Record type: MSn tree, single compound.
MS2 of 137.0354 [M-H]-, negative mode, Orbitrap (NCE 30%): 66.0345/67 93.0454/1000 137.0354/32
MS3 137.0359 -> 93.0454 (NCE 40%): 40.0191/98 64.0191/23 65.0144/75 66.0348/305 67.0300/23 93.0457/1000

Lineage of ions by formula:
C6H5N2O2- -(CO2)-> C5H5N2-
What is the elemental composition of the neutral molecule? C6H6N2O2
What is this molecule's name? urocanic acid
Structure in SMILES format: O=C(O)C=Cc1cnc[nH]1
Name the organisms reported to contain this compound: Homo sapiens
